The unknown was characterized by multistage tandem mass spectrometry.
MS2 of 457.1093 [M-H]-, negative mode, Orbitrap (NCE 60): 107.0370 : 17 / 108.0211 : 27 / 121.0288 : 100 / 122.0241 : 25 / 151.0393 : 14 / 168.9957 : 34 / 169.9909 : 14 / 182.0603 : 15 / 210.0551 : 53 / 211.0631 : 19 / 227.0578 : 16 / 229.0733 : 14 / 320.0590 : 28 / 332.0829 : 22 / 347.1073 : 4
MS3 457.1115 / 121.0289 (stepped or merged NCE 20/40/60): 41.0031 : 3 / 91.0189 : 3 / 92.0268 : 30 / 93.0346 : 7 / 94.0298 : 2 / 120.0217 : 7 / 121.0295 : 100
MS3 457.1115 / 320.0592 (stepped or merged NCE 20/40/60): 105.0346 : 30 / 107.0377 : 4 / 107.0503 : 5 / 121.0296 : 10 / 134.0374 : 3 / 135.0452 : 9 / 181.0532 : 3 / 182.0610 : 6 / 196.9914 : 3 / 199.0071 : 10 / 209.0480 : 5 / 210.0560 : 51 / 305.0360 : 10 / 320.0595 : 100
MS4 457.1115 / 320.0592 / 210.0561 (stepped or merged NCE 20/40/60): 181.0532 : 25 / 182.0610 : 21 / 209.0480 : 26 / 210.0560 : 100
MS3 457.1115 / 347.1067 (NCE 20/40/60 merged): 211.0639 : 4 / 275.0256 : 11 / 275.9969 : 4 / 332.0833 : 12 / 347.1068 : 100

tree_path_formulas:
C19H25N2O7S2-, minus C12H20N2O5S2 gives C7H5O2-
C19H25N2O7S2-, minus C4H11NO2S gives C15H14NO5S-
Q: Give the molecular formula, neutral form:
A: C19H26N2O7S2
Q: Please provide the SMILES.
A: CCN(CC)S(=O)(=O)c1ccc(OC)c(NS(=O)(=O)c2cc(OC)ccc2OC)c1
